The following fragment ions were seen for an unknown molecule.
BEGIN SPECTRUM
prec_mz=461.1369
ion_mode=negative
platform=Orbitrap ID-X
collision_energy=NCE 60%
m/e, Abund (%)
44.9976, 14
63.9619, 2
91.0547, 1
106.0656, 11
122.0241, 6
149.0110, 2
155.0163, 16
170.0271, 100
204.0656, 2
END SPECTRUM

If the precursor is [M+HCOO]-, then M = 461.1369 - 44.9982 = 416.1387 Da.
Formula: C21H24N2O5S, -4.6 ppm, RDBE 11 (one of 98 candidates at 5 ppm).
Product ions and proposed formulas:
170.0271 C7H8NO2S-, loss of C15H17NO5
155.0163 C7H7O2S-, loss of C15H18N2O5
122.0241 C6H4NO2-, loss of C16H21NO5S
106.0656 C7H8N-, loss of C15H17NO7S
Matched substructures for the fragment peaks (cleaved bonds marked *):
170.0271 *N(*)S(=O)(=O)c1ccc(C)cc1
155.0163 *S(=O)(=O)c1ccc(C)cc1
So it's Cc1ccc(S(=O)(=O)N2CCC(C(=O)Nc3ccc4c(c3)OCCO4)CC2)cc1, which fits C21H24N2O5S.
